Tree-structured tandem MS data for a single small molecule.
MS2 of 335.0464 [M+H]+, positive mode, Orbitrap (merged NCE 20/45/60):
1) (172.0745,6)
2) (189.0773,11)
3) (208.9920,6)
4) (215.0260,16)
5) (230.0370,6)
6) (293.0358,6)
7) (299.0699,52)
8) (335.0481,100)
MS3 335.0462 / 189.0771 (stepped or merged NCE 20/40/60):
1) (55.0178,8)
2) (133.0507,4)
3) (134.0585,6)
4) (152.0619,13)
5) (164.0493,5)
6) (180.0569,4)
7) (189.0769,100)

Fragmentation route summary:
C15H13Cl2N4O+, minus C6H4Cl2 gives C9H9N4O+
1. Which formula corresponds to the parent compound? C15H12Cl2N4O
2. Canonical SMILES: c1(Cl)cc(Cl)ccc1C1C2=C(CCCC2=O)Nc2ncnn21
